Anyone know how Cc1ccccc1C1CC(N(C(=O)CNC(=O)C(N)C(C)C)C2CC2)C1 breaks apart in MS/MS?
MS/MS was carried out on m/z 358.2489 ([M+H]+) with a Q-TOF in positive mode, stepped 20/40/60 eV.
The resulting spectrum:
[72.0816, 14]; [105.0704, 21]; [117.0704, 12]; [130.0781, 17]; [145.1017, 82]; [157.0976, 12]; [202.1599, 100]; [259.1813, 50]
Collision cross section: 186.8
